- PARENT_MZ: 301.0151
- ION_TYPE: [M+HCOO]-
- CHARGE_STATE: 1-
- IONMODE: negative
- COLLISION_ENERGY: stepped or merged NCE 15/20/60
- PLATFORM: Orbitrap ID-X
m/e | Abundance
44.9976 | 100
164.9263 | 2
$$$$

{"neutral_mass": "256.0170", "candidate_formulas": "C10H10ClN2O2P (+0.2 ppm), C11H10Cl2N2O (-0.5 ppm), C7H5FN6O2S (-3.8 ppm), C9H14ClFOS2 (+4.0 ppm), C8H14FO2PS2 (+4.7 ppm); 20 CHNOPSFCl formulas within 5 ppm", "formula": "C11H10Cl2N2O", "precursor_ion": "C12H11Cl2N2O3-", "smiles": "OC(Cn1ccnc1)c1ccc(Cl)cc1Cl"}
